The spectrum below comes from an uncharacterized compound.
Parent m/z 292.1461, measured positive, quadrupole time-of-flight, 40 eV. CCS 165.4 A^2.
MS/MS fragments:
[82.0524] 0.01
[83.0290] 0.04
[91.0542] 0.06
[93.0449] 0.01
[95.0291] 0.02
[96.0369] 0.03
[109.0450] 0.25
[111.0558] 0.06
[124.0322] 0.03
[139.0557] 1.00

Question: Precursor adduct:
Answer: [M+H]+
Question: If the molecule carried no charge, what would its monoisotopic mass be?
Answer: 291.1383
Question: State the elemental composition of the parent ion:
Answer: C15H19FN3O2+
Question: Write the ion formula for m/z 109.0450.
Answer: C7H6F+
Question: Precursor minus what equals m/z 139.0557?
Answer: C7H11N3O
Question: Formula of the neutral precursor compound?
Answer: C15H18FN3O2
Question: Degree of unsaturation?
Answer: 8
Question: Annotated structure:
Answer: COc1ccc(F)c(CNC2CC(O)C2n2cccn2)c1
Question: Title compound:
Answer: (1R,2R,3S)-3-{[(2-fluoro-5-methoxyphenyl)methyl]amino}-2-(1H-pyrazol-1-yl)cyclobutan-1-ol
